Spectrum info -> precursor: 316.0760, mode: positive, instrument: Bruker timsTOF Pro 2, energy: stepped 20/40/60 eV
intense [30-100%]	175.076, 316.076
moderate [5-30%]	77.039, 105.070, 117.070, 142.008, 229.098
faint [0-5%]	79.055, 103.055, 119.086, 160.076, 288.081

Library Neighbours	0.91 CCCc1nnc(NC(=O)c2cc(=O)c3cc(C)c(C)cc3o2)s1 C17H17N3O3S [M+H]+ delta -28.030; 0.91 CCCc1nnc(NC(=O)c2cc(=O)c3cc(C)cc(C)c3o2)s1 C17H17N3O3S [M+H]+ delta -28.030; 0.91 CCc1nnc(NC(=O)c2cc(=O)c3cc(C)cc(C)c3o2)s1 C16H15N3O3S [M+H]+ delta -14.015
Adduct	[M+H]+
Formula	C15H13N3O3S
Rdbe	11
Smiles	c1(C)nnc(NC(=O)c2cc(=O)c3c(C)cc(C)cc3o2)s1
